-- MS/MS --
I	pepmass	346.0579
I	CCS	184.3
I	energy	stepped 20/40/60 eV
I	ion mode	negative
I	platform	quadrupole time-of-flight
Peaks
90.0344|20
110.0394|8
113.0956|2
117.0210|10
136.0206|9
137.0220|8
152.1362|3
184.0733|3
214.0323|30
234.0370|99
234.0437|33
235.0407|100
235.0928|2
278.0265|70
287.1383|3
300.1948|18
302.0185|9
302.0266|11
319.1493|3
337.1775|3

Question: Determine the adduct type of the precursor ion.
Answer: [M-H]-
Question: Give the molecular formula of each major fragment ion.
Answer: 234.0437 C11H9ClN3O-
Question: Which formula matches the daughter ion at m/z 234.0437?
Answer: C11H9ClN3O-
Question: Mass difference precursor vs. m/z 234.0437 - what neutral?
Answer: C3H3F3O
Question: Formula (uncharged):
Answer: C14H13ClF3N3O2
Question: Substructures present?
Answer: amide; alcohol; benzene ring; pyrazole; trifluoromethyl; aryl chloride
Question: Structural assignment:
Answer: Cn1cc(C(=O)NC(CO)C(F)(F)F)c(-c2ccccc2Cl)n1
Question: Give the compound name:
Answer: 3-(2-chlorophenyl)-1-methyl-N-(1,1,1-trifluoro-3-hydroxypropan-2-yl)-1H-pyrazole-4-carboxamide
